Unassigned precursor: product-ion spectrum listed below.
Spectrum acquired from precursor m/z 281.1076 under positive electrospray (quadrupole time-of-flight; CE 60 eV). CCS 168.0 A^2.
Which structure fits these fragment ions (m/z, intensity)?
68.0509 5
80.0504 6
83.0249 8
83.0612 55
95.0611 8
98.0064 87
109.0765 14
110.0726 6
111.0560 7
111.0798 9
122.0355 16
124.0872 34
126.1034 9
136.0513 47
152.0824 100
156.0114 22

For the [M+H]+ case the neutral comes to 281.1076 - 1.0073 = 280.1003 Da.
Accurate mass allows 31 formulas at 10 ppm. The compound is C12H16N4O2S (+3.3 ppm, 7 rings plus double bonds).
Fragment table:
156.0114 C6H6NO2S+, loss of C6H11N3
152.0824 C7H10N3O+, loss of C5H7NOS
136.0513 C6H6N3O+, loss of C6H11NOS
124.0872 C6H10N3+, loss of C6H7NO2S
98.0064 C4H4NS+, loss of C8H13N3O2
Portions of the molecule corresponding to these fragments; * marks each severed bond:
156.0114 *C(=O)c1csc(COC)n1
152.0824 *C(=O)Nc1c(C)c(C)nn1C
124.0872 *Nc1c(C)c(C)nn1C
98.0064 *Cc1nc(*)cs1
The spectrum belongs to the C12H16N4O2S compound n1(C)nc(C)c(C)c1NC(=O)c1csc(COC)n1.
